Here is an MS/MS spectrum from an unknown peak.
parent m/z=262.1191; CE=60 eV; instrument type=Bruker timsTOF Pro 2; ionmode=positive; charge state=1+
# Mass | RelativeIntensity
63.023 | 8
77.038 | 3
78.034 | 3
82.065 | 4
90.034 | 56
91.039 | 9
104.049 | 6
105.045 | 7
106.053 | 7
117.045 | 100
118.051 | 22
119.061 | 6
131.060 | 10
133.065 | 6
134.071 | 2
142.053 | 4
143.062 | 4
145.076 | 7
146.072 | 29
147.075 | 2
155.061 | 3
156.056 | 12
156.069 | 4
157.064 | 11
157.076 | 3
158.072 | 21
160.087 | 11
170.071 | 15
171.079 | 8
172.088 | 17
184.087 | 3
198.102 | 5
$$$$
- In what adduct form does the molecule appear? [M+H]+
- Annotated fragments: 146.072 C8H8N3+, 117.045 C7H5N2+, 90.034 C6H4N+
- For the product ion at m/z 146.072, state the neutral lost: C5H8O3
- Which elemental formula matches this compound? C13H15N3O3
- Degree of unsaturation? 8
- functional_groups: carboxylic acid, alcohol, aniline nitrogen, nitrile, pyridine, piperidine
- Please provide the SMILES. Cc1nc(N2CCCC(O)(C(=O)O)C2)ccc1C#N
